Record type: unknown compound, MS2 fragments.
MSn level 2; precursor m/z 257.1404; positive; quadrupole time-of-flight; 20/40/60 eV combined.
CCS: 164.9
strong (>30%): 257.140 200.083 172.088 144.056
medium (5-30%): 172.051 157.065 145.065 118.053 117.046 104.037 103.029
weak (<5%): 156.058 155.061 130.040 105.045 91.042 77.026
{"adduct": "[M+H]+", "formula": "C14H16N4O", "name": "1-(6-cyanopyridin-3-yl)-N-cyclopropylpyrrolidine-2-carboxamide", "smiles": "N#Cc1ccc(N2CCCC2C(=O)NC2CC2)cn1"}
